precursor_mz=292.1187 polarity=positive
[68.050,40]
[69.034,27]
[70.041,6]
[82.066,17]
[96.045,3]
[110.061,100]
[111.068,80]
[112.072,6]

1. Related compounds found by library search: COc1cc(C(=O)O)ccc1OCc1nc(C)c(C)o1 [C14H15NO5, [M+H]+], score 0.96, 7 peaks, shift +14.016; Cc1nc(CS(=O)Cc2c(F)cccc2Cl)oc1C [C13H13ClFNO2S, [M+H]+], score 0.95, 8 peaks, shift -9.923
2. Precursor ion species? [M+H]+
3. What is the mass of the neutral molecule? 291.1107
4. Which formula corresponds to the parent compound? C15H17NO5
5. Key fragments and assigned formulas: 111.068 C6H9NO+; 110.061 C6H8NO+; 82.066 C5H8N+; 68.050 C4H6N+
6. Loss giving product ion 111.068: C9H9O4
7. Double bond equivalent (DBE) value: 8
8. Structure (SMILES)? c1(C)oc(COc2ccc(C(=O)OC)cc2OC)nc1C
9. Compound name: methyl 4-[(4,5-dimethyl-1,3-oxazol-2-yl)methoxy]-3-methoxybenzoate
10. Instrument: Bruker timsTOF Pro 2
11. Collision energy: 60 eV
12. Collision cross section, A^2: 167.3
